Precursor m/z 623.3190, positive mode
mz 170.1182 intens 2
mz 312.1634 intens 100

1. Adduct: [2M+H]+
2. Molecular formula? C16H25NO3S
3. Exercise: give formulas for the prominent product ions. 312.1634 C16H26NO3S+
4. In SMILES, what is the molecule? O=C(O)C1CC2CCCCC2N1C(=O)CC1CCSCC1
5. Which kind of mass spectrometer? Bruker timsTOF Pro 2
6. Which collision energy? 20 eV
7. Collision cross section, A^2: 245.6
